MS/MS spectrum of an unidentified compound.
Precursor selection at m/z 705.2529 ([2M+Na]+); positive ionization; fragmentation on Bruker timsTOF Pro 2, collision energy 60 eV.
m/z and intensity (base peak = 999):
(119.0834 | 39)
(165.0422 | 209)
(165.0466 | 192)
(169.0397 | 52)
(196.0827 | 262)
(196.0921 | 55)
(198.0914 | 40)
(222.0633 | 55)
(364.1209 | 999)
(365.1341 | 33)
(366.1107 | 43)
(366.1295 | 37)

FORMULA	C17H19N5OS
SMILES	Cc1nc(C(C)NC(=O)NCc2ccccc2-n2cccn2)cs1
NAME	3-[1-(2-methyl-1,3-thiazol-4-yl)ethyl]-1-{[2-(1H-pyrazol-1-yl)phenyl]methyl}urea
